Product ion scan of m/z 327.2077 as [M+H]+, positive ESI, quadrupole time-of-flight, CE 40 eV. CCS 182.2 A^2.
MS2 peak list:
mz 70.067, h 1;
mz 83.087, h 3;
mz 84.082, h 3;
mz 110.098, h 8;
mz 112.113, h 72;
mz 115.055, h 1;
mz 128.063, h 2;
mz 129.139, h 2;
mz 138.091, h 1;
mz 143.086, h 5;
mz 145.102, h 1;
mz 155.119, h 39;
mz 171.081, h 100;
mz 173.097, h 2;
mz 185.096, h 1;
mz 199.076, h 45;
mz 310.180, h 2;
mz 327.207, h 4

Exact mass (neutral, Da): 326.1994
The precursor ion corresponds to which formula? C20H27N2O2+
Base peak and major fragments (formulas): 199.076 C13H11O2+; 171.081 C12H11O+; 155.119 C8H15N2O+; 143.086 C11H11+; 112.113 C7H14N+; 110.098 C7H12N+; 83.087 C6H11+
m/z 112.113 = C7H14N+
Loss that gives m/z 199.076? C7H16N2
Are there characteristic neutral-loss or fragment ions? 84.082 = tetrahydropyridinium (piperidine type)
Predicted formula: C20H26N2O2
What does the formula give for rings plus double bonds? 9
Which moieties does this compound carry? amide; secondary amine; benzene ring; piperidine; furan
Which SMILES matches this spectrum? CC1(CNC(=O)Cc2coc3cc4c(cc23)CCC4)CCNCC1
